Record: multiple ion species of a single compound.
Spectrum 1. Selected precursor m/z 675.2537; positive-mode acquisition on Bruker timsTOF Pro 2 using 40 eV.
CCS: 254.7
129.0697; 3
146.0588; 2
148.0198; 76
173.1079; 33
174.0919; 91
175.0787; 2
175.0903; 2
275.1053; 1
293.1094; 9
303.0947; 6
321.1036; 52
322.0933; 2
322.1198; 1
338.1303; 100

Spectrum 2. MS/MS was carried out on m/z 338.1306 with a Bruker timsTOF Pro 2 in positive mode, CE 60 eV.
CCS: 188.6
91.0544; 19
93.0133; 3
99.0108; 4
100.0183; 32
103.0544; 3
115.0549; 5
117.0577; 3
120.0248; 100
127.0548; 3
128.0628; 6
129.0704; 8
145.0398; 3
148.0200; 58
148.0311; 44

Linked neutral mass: 337.1232 from 675.2537 as [2M+H]+; 337.1233 from 338.1306 as [M+H]+
Suggest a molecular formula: C19H16FN3O2. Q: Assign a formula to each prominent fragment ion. from the [M+H]+ precursor, 148.0200 C8H3FNO+; 129.0704 C10H9+; 120.0248 C7H3FN+; 100.0183 C7H2N+; 91.0544 C7H7+. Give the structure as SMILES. N#Cc1cc(C(=O)NC2CCC(=O)NC2c2ccccc2)ccc1F.
